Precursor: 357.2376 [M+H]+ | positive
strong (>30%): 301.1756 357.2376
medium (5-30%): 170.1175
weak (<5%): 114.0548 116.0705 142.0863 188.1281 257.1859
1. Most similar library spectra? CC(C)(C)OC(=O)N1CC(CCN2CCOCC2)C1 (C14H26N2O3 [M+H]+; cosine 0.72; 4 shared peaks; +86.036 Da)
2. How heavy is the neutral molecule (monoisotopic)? 356.2311
3. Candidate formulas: C16H34F2N2O2S (-1.6 ppm), C18H32N2O5 (-2.2 ppm), C14H28F4N6 (-2.3 ppm), C22H32N2S (+4.8 ppm); 15 CHNOPSFCl formulas within 5 ppm
4. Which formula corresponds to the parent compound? C18H32N2O5
5. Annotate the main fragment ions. 301.1756 C14H25N2O5+, 170.1175 C9H16NO2+
6. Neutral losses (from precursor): C4H8 (butene) to 301.1756
7. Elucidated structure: O=C(NC1CC(OC2CCN(CC(=O)OCC)CC2)C1)OC(C)(C)C
8. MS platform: Orbitrap ID-X
9. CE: NCE 20%
